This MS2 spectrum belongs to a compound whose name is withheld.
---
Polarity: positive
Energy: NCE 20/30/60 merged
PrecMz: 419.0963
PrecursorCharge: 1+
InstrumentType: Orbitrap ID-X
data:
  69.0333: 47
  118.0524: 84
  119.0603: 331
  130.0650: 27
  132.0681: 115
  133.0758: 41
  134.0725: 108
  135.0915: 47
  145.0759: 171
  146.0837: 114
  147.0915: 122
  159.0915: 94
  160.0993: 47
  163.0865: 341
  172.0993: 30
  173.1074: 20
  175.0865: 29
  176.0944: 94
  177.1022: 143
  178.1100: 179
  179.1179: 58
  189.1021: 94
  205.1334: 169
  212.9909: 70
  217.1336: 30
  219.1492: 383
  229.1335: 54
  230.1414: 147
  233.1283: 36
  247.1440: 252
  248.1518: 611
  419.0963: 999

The [M+H]+ assignment implies a neutral mass of 419.0963 - 1.0073 = 418.0890 Da.
Elemental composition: C20H23BrN2O3, -0.4 ppm, RDBE 10.
Main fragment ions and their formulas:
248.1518 C14H20N2O2+, loss of C6H4BrO
247.1440 C14H19N2O2+, loss of C6H5BrO
230.1414 C14H18N2O+, loss of C6H6BrO2
219.1492 C13H19N2O+, loss of C7H5BrO2
205.1334 C12H17N2O+, loss of C8H7BrO2
178.1100 C10H14N2O+, loss of C10H10BrO2
163.0865 C9H11N2O+, loss of C11H13BrO2
145.0759 C9H9N2+, loss of C11H15BrO3
119.0603 C7H7N2+, loss of C13H17BrO3
Annotation: CC(C)(Oc1ccc(Br)cc1)C(=O)Nc1ccccc1N1CCOCC1, C20H23BrN2O3
Isomers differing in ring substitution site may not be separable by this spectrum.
